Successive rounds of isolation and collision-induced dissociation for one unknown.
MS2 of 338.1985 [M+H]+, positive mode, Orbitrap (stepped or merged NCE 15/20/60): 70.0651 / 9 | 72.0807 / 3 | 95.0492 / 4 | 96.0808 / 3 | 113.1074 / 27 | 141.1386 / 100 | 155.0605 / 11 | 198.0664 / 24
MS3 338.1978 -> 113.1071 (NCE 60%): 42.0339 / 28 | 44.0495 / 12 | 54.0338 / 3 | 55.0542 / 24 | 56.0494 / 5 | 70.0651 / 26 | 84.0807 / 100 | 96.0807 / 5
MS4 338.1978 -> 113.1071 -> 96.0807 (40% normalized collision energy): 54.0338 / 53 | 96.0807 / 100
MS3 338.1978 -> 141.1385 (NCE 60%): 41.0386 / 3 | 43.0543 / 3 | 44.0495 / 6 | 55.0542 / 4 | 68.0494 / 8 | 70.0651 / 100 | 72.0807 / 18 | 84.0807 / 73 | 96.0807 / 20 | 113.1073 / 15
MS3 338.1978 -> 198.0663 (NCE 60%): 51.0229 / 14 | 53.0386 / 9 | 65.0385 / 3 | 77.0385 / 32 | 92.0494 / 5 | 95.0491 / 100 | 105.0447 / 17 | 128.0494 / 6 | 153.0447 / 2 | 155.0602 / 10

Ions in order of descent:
C19H24N5O+ -(C13H11N3O)-> C6H13N2+ -(H3N)-> C6H10N+
C19H24N5O+ -(C11H7N3O)-> C8H17N2+
C19H24N5O+ -(C8H16N2)-> C11H8N3O+
Question: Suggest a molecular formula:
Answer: C19H23N5O
Question: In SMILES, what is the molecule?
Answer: O=C(Nc1ccc(-c2ccccc2)nn1)N1CCC(N2CCCC2)C1
